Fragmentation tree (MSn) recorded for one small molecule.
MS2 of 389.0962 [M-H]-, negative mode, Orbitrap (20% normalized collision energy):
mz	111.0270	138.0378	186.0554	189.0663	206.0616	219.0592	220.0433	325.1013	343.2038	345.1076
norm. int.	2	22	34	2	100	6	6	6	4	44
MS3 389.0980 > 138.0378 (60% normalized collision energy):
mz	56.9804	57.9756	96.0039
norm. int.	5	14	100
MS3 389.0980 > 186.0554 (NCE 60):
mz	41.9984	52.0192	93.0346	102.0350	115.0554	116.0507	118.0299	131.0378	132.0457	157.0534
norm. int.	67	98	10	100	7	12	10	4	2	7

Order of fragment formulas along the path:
C19H18FN2O4S- -(C12H10FNO4)-> C7H8NS-
C19H18FN2O4S- -(C8H10FNO2S)-> C11H8NO2-
- So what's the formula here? C19H19FN2O4S
- SMILES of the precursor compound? O=C(CCC(=O)N1CCc2sccc2C1)NC(C(=O)O)c1ccccc1F
